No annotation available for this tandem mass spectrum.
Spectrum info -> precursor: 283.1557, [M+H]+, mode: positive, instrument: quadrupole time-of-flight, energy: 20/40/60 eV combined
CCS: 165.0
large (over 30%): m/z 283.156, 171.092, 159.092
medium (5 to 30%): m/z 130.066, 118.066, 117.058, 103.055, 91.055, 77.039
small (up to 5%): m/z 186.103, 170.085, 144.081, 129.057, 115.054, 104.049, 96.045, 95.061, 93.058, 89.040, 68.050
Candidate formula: C16H18N4O. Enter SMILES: Cc1nocc1CNCc1cnc(C)n1-c1ccccc1. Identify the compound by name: [(3-methyl-1,2-oxazol-4-yl)methyl][(2-methyl-1-phenyl-1H-imidazol-5-yl)methyl]amine.
